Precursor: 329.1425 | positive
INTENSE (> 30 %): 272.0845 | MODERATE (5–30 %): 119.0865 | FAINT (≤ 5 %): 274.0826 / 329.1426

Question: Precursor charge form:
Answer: [M+H]+
Question: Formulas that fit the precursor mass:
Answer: C17H20N4OS (-1.7 ppm), C19H21ClN2O (+3.0 ppm), C15H27Cl2FO2 (-6.1 ppm), C13H26Cl2N2O3 (+9.7 ppm); 50 CHNOPSFCl formulas within 10 ppm
Question: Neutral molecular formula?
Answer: C19H21ClN2O
Question: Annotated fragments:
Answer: 272.0845 C16H15ClNO+; 119.0865 C9H11+
Question: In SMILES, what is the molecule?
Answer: Cc1cccc(C)c1CNc1ccc(C(=O)NC2CC2)c(Cl)c1
Question: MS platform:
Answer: Bruker timsTOF Pro 2
Question: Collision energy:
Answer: 20 eV
Question: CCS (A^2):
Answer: 186.2
